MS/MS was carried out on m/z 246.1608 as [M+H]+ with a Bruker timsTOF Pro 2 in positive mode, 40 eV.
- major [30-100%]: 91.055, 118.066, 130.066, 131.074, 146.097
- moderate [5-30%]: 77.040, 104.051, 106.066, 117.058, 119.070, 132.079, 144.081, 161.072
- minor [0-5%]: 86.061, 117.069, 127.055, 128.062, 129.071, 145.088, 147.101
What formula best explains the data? C14H19N3O. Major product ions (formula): 146.097 C10H12N+; 131.074 C9H9N+; 118.066 C8H8N+. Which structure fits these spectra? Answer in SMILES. C1CC1NC(=O)N1CCC(Nc2ccccc2)C1. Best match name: N-cyclopropyl-3-(phenylamino)pyrrolidine-1-carboxamide.
